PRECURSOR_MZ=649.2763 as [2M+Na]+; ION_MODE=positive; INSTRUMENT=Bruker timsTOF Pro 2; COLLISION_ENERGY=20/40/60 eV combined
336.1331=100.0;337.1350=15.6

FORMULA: C17H19N3O3
